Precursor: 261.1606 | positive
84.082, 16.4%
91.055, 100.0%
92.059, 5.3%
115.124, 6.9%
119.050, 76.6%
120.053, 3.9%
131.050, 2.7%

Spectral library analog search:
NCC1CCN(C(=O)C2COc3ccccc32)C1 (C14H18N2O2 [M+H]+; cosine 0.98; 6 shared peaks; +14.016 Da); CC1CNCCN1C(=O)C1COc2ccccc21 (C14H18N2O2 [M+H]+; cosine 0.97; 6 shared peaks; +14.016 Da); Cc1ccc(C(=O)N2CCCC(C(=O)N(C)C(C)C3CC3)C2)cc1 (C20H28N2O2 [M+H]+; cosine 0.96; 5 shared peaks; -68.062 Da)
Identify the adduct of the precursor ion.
[M+H]+
What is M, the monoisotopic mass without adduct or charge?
260.1525
Proposed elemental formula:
C15H20N2O2
Which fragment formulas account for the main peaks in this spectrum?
119.050 C8H7O+, 115.124 C6H15N2+, 91.055 C7H7+, 84.082 C5H10N+
Indicative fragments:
91.055 = benzyl/tropylium
Structure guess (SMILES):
CNCC1CCN(C(=O)C2COc3ccccc32)C1
Instrument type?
Bruker timsTOF Pro 2
Energy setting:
40 eV
